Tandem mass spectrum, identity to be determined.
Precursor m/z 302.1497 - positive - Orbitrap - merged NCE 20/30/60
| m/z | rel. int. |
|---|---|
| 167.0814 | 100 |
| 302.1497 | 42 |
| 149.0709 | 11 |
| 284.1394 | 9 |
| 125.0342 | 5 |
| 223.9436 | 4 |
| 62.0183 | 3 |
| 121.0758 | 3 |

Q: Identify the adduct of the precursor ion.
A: [M+H]+
Q: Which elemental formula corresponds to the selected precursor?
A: C16H20N3O3+
Q: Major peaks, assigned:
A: 284.1394 C16H18N3O2+, 149.0709 C8H9N2O+, 121.0758 C7H9N2+
Q: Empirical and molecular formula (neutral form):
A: C16H19N3O3
Q: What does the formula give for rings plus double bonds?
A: 9
Q: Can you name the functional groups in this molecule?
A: amide, methoxy, benzene ring, imidazole
Q: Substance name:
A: N-(2,4-DIMETHOXYPHENYL)-5H,6H,7H,8H-IMIDAZO[1,2-A]PYRIDINE-2-CARBOXAMIDE
Q: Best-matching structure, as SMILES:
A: COc1ccc(NC(=O)c2cn3c(n2)CCCC3)c(OC)c1
